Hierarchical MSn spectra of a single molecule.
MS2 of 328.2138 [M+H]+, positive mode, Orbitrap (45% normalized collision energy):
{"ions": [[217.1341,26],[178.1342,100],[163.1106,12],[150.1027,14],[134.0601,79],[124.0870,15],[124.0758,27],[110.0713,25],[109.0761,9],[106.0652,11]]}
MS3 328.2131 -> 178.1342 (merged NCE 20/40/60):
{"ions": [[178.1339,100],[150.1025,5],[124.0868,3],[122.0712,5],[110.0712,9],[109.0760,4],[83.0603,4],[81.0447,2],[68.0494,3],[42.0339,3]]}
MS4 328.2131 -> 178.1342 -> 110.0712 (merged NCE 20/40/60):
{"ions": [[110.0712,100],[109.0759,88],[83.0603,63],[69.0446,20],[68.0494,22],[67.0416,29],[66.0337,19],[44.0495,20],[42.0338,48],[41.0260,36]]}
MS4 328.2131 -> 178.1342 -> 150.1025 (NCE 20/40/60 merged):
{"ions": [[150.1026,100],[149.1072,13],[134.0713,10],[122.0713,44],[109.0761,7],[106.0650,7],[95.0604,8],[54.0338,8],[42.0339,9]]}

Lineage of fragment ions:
C18H26N5O+ -(C8H10N2O)-> C10H16N3+ -(C5H8)-> C5H8N3+
C18H26N5O+ -(C8H10N2O)-> C10H16N3+ -(C2H4)-> C8H12N3+
- Which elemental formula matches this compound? C18H25N5O
- Deduced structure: CCc1cncc(C(=O)NC2CCCN(c3cc(C)nn3C)C2)c1
